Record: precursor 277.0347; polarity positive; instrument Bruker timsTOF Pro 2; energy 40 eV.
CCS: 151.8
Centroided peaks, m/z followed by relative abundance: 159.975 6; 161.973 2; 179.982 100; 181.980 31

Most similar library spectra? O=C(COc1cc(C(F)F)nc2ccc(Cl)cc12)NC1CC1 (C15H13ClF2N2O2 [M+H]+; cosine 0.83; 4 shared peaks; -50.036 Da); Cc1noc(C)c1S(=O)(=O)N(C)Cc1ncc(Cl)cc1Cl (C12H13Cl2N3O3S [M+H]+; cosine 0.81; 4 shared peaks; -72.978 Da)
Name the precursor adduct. [M+H-CH3OH]+
Formula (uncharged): C12H12ClF3N2O2
Which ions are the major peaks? 179.982 C6H2ClF3N+, 159.975 C6HClF2N+
RDBE: 6
Structural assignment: COC1(C)CC1NC(=O)c1ncc(C(F)(F)F)cc1Cl
Compound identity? rac-3-chloro-N-[(1R,2S)-2-methoxy-2-methylcyclopropyl]-5-(trifluoromethyl)pyridine-2-carboxamide
